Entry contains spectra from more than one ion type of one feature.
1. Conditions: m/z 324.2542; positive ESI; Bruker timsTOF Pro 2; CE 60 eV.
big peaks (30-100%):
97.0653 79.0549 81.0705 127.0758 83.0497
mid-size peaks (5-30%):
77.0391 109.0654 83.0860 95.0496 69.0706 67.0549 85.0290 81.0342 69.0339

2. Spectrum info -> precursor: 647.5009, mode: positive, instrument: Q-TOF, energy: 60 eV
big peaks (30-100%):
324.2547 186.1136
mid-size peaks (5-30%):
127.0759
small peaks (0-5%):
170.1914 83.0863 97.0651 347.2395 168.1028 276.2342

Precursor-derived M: 323.2469 from 324.2542 as [M+H]+; 323.2468 from 647.5009 as [2M+H]+.
Which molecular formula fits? C19H33NO3. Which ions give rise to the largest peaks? from the [2M+H]+ precursor, 324.2547 C19H34NO3+, 186.1136 C9H16NO3+, 170.1914 C11H24N+, 127.0759 C7H11O2+, 83.0863 C6H11+. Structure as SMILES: CN(C(=O)C1OCC2COCCC21)C1CCC(C(C)(C)C)CC1. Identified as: N-(4-tert-butylcyclohexyl)-N-methyl-hexahydro-1H-furo[3,4-c]pyran-1-carboxamide.
